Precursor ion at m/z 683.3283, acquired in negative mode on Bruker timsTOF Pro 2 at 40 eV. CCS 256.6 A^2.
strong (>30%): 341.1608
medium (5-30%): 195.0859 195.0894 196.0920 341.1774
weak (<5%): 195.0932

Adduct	[2M-H]-
Neutral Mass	342.1692
Formula	C18H22N4O3
Precursor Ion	C36H43N8O6-
Groups	carboxylic acid; amide; benzene ring
Smiles	CCc1cccc(CC(=O)NC2CC(C(=O)O)CC2n2ccnn2)c1
